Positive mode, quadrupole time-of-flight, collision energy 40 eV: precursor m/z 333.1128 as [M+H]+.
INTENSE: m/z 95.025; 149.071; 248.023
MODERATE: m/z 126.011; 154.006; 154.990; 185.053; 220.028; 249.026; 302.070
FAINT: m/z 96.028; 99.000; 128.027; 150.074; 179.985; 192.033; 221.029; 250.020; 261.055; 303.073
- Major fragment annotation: 302.070 C15H13ClN3O2+; 248.023 C11H7ClN3O2+; 220.028 C10H7ClN3O+; 154.006 C7H5ClNO+; 149.071 C8H9N2O+; 128.027 C6H7ClN+; 126.011 C6H5ClN+; 95.025 C4H3N2O+
- From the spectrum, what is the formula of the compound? C16H17ClN4O2
- Calc. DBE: 10
- Structure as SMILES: CNC(=O)c1cc(NC(=O)c2cnn(CC3CC3)c2)ccc1Cl
- Which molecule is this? N-[4-chloro-3-(methylcarbamoyl)phenyl]-1-(cyclopropylmethyl)-1H-pyrazole-4-carboxamide
